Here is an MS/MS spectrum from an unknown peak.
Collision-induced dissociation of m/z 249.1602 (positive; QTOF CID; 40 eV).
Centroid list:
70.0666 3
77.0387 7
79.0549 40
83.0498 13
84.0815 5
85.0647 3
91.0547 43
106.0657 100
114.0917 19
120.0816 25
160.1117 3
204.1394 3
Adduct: [M+H]+
Precursor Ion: C14H21N2O2+
Fragments: 120.0816 C8H10N+; 114.0917 C6H12NO+; 106.0657 C7H8N+; 91.0547 C7H7+; 79.0549 C6H7+
Diagnostic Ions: 91.0547 = benzyl/tropylium, 77.0387 = phenyl
Formula: C14H20N2O2
Rdbe: 6
Groups: amide; primary amine; benzene ring
Smiles: CN(C(=O)C(N)c1ccccc1)C1CCOCC1
